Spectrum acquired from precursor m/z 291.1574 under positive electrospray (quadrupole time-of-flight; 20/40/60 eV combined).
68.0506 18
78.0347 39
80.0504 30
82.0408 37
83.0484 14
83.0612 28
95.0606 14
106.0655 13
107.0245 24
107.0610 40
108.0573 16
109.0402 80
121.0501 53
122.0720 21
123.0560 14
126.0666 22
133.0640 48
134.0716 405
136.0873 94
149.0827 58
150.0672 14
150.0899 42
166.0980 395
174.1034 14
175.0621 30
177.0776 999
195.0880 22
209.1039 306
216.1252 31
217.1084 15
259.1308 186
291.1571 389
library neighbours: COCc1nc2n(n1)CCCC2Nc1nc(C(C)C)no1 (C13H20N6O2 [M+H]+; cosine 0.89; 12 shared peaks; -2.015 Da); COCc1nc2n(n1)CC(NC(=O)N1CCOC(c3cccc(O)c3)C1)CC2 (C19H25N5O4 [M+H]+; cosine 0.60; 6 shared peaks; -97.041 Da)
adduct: [M+H]+
candidate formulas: C15H21F3O2 (+2.6 ppm), C13H18N6O2 (+3.4 ppm), C8H18F4N6O (+7.9 ppm), C14H23FO5 (-9.7 ppm); 21 CHNOPSFCl formulas within 10 ppm
formula: C13H18N6O2
precursor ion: C13H19N6O2+
rdbe: 8
groups: methoxy
smiles: COCc1nc2n(n1)CCCC2Nc1nc(C2CC2)no1
name: 3-cyclopropyl-N-[2-(methoxymethyl)-5H,6H,7H,8H-[1,2,4]triazolo[1,5-a]pyridin-8-yl]-1,2,4-oxadiazol-5-amine
